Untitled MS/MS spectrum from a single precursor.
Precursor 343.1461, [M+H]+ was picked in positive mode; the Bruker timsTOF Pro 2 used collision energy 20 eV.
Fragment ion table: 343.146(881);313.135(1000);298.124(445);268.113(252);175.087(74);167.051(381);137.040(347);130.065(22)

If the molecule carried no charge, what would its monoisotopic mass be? 342.1380
Which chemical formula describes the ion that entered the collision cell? C19H20FN2O3+
Which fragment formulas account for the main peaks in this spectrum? 313.135 C18H18FN2O2+; 298.124 C18H17FNO2+; 268.113 C17H15FNO+; 167.051 C9H8FO2+; 137.040 C8H6FO+
Fragment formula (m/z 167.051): C9H8FO2+
Neutral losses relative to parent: CH2O (formaldehyde) to 313.135, CH3NO (formamide (or NH3 + CO)) to 298.124
Candidate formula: C19H19FN2O3
Rings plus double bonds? 11
Which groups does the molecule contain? amide, tertiary amine, benzene ring, aryl fluoride
Can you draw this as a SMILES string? NC(=O)C1Cc2ccccc2CN1Cc1cc(F)cc2c1OCOC2
